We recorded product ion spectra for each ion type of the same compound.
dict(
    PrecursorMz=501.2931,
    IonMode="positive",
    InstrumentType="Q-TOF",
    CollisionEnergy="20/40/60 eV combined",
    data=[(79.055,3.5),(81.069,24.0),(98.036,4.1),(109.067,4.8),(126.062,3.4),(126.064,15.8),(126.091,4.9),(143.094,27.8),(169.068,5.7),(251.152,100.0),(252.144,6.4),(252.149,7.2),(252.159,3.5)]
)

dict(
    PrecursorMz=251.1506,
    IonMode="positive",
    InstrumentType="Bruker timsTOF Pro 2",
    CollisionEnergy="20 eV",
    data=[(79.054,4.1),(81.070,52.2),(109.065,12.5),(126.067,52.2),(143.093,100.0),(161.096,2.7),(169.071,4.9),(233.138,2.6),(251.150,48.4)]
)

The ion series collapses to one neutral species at 250.1429 from 501.2931 as [2M+H]+; 250.1433 from 251.1506 as [M+H]+.
- Which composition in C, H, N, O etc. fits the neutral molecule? C12H18N4O2
- Main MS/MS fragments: from the [2M+H]+ precursor, 251.152 C12H19N4O2+; 143.094 C5H11N4O+; 126.091 C7H12NO+; 126.064 C5H8N3O+; 81.069 C6H9+
- Structure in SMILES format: O=C(NCCCc1nc(=O)[nH][nH]1)C1CC2CC2C1
